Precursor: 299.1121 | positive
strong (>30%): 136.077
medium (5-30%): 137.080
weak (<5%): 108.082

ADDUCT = [M+H]+
NEUTRAL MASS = 298.1041
CANDIDATE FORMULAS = C13H13F3N4O (+2.3 ppm), C8H16F2N6O2S (+8.3 ppm), C9H20Cl2N6O (-9.2 ppm); 39 CHNOPSFCl formulas within 10 ppm
FORMULA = C13H13F3N4O
SMILES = Cc1cc(C)c(CNc2nccc(C(F)(F)F)n2)c(=O)[nH]1
INSTRUMENT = Bruker timsTOF Pro 2
COLLISION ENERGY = 20 eV
CCS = 161.9
